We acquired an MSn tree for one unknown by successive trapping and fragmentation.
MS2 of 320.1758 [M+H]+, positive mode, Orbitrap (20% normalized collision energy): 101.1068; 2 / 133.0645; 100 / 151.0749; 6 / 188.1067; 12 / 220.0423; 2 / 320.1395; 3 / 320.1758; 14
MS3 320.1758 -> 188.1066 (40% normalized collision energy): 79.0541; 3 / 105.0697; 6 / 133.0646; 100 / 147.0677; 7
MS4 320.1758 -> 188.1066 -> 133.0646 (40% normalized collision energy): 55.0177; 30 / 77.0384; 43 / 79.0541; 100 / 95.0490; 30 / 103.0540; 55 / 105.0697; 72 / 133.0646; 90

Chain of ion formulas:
C20H22N3O+ -(C8H8N2)-> C12H14NO+ -(C3H5N)-> C9H9O+
Q: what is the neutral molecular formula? C20H21N3O
Canonical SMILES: Cc1nc2ccccc2n1C1CN(Cc2ccc3c(c2)CCO3)C1
